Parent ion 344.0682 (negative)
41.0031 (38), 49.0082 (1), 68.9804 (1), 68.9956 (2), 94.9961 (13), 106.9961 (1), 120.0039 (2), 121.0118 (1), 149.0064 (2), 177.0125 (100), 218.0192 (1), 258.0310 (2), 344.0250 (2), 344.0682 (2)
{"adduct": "[M-H]-", "candidate_formulas": "C14H14F3N3O2S (-1.2 ppm), C10H20ClN3O6S (-1.9 ppm), C22H10F3N (-3.1 ppm); 46 CHNOPSFCl formulas within 5 ppm", "formula": "C14H14F3N3O2S", "fragments": "177.0125 C8H5N2OS-, 41.0031 C2HO-", "smiles": "CC(Cn1nc(-c2cccs2)ccc1=O)C(=O)NCC(F)(F)F", "instrument": "Orbitrap ID-X, MSn scans merged into one pseudo-MS2", "collision_energy": "merged NCE 20/30/40/60"}
